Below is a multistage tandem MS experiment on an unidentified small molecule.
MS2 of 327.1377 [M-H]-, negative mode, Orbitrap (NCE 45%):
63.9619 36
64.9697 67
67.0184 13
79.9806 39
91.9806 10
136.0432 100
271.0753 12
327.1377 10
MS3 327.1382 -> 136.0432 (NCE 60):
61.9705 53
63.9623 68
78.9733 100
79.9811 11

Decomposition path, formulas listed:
C15H23N2O4S- -(C11H13NO2)-> C4H10NO2S-
Question: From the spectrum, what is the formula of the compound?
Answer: C15H24N2O4S
Question: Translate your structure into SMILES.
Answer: C(=O)(c1ccoc1)N1CCC(CNS(=O)(=O)CCCC)CC1
